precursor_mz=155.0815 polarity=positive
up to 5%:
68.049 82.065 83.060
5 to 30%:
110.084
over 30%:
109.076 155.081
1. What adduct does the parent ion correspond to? [M+H]+
2. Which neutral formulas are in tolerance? C7H10N2O2 (0.0 ppm)
3. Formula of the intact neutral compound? C7H10N2O2
4. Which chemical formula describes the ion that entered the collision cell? C7H11N2O2+
5. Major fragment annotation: 110.084 C6H10N2+; 109.076 C6H9N2+
6. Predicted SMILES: CC(C(=O)O)c1ccnn1C
7. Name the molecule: 2-(1-methyl-1H-pyrazol-5-yl)propanoic acid
8. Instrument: Orbitrap ID-X
9. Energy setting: NCE 30
